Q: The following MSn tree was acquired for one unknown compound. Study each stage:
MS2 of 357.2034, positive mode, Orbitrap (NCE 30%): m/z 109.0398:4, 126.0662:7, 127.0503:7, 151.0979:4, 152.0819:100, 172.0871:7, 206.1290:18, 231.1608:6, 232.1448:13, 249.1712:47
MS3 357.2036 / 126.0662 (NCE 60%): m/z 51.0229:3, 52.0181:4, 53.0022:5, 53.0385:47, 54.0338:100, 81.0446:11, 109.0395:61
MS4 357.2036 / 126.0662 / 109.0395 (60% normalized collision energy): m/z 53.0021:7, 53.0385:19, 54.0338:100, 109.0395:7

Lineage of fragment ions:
C18H25N6O2+, minus C13H17N3O gives C5H8N3O+, minus H3N gives C5H5N2O+
Q: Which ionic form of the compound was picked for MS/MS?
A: [M+H]+
Q: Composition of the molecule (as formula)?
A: C18H24N6O2
Q: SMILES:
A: Cc1cn[nH]c1C(=O)N1CCN(C(=O)c2[nH]ncc2C)C2CCCCC21
